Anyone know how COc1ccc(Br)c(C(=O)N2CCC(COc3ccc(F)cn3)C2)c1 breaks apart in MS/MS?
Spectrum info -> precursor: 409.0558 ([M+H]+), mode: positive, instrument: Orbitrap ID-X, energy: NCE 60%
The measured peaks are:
Intense at m/z 212.955 [C8H6BrO2+].
Moderate at m/z 78.046 [C6H6+]	124.051	169.936 [C6H3BrO+]	182.955.
Faint at m/z 114.035 [C5H5FNO+]	156.964 [C6H6Br+]	172.959 [C6H6BrO+]	202.970.
